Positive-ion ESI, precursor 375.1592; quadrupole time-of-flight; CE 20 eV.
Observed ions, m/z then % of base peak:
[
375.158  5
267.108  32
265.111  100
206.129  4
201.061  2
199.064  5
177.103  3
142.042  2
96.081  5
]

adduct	[M+H]+
candidate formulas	C15H24FN4O4P (0.0 ppm), C16H26N2O6S (+2.0 ppm), C19H23ClN4O2 (+2.6 ppm); 102 CHNOPSFCl formulas within 10 ppm
formula	C19H23ClN4O2
smiles	Cc1ccc(NC(=O)CNC2(c3noc(C4CC4)n3)CCCC2)cc1Cl
